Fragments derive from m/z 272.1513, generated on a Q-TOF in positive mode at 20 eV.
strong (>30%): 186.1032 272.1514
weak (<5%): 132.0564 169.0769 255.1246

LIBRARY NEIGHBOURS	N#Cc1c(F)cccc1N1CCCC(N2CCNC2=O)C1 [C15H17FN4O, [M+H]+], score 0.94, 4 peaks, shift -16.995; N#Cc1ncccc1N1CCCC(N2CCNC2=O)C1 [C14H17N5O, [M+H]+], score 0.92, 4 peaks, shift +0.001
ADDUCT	[M+H]+
FORMULA	C14H17N5O
FRAGMENTS	186.1032 C11H12N3+
SMILES	N#Cc1ccncc1N1CCCC(N2CCNC2=O)C1
